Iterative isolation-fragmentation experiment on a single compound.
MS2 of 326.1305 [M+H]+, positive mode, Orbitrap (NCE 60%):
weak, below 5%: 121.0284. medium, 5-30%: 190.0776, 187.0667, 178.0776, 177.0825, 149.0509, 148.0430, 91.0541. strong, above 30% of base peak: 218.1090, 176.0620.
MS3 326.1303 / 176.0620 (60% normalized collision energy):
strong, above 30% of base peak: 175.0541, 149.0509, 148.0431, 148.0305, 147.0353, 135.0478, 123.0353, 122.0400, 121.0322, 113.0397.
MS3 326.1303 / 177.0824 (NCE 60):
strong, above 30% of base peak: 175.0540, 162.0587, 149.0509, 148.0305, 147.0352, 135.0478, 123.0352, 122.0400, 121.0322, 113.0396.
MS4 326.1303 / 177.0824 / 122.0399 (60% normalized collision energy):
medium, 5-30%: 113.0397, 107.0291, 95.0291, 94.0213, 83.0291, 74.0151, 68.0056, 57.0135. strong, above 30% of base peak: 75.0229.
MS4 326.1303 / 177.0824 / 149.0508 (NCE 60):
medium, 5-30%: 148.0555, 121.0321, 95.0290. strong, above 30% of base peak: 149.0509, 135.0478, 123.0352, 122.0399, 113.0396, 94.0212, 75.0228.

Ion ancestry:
C18H17FN3O2+, minus C9H10O2 gives C9H7FN3+
From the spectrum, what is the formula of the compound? C18H16FN3O2. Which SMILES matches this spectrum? CN(CC1COc2ccccc2O1)c1ncnc2ccc(F)cc12.
